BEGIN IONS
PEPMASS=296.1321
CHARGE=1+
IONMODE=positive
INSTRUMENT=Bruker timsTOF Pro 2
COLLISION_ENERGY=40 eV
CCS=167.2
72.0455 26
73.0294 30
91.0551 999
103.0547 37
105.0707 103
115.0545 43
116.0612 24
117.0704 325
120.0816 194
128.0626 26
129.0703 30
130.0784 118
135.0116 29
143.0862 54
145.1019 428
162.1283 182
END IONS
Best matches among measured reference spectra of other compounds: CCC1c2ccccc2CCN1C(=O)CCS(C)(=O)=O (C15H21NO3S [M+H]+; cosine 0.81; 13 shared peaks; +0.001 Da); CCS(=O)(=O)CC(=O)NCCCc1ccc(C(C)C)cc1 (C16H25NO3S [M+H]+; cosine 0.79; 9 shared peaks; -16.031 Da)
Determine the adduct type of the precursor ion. [M+H]+
Which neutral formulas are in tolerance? C15H19ClFN3 (-1.1 ppm), C15H21NO3S (+2.1 ppm), C14H24Cl2FN (-7.3 ppm); 20 CHNOPSFCl formulas within 10 ppm
Anyone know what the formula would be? C15H21NO3S
Fingerprint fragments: 91.0551 = benzyl/tropylium
Top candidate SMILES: CS(=O)(=O)CCC(=O)NC(Cc1ccccc1)C1CC1
